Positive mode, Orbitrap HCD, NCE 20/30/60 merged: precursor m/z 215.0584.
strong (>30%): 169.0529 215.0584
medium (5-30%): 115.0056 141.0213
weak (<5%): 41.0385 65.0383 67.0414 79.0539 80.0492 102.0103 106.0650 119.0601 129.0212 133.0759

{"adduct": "[M+H]+", "formula": "C9H11ClN2O2", "name": "2-(4-chloro-3-cyclopropyl-1H-pyrazol-1-yl)propanoic acid", "smiles": "CC(C(=O)O)n1cc(Cl)c(C2CC2)n1"}
